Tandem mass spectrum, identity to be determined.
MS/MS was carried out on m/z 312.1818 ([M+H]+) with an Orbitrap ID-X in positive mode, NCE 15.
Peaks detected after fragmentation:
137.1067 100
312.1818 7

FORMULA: C17H21N5O
GROUPS: amide; pyridine; imidazole; pyrazole
SMILES: CCCn1nc(C)cc1CN(C)C(=O)c1cn2ccccc2n1
